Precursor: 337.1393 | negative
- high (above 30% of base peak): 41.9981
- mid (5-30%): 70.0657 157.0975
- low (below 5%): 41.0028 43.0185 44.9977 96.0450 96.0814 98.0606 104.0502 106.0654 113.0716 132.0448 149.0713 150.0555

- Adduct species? [M+HCOO]-
- Which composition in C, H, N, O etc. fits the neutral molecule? C15H20N2O4
- Notable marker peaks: 41.9981 = cyanate
- Enter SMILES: CC1CC(NC(=O)NCc2cccc(C(=O)O)c2)C(C)O1
- Which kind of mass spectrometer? Orbitrap ID-X
- Which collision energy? 60% (normalized)
